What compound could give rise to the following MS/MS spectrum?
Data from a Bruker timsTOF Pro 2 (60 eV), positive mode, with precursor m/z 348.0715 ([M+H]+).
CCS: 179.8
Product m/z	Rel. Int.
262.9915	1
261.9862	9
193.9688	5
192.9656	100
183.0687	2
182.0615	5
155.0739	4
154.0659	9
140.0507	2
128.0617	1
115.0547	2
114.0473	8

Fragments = 261.9862 C12H9BrNO+; 182.0615 C12H8NO+; 154.0659 C11H8N+
Formula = C16H18BrN3O
Rdbe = 9
Smiles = Cn1c(C(=O)N2CCC(N)C2)ccc1-c1ccc(Br)cc1
Name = (3R)-1-[5-(4-bromophenyl)-1-methyl-1H-pyrrole-2-carbonyl]pyrrolidin-3-amine
